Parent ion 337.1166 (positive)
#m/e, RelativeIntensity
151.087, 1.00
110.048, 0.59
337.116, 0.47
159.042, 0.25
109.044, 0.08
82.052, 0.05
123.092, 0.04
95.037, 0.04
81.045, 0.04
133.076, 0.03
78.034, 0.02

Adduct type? [M+H]+. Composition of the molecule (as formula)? C17H15F3N2O2. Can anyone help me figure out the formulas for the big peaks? 159.042 C8H6F3+; 110.048 C5H6N2O+; 109.044 C7H6F+. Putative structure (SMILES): CC1CN(C(=O)Cc2ccc(C(F)(F)F)cc2)c2cccnc2O1. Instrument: Bruker timsTOF Pro 2. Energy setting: stepped 20/40/60 eV. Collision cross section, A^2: 173.1.
